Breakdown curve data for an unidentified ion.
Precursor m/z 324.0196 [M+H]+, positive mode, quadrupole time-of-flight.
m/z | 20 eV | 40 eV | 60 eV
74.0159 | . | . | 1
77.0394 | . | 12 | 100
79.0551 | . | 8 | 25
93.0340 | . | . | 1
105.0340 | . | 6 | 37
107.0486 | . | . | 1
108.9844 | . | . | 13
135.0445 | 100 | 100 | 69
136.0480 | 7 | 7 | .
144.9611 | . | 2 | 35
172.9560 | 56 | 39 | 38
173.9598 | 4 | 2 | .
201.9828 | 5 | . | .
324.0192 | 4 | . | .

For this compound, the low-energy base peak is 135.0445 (C8H7O2+) and the high-energy base peak is 77.0394 (C6H5+).
fragments	172.9560 C7H3Cl2O+, 144.9611 C6H3Cl2+, 135.0445 C8H7O2+, 108.9844 C6H2Cl+, 105.0340 C7H5O+, 79.0551 C6H7+, 77.0394 C6H5+
formula	C15H11Cl2NO3
smiles	c1(C(=O)NCc2cccc3c2OCO3)c(Cl)cccc1Cl
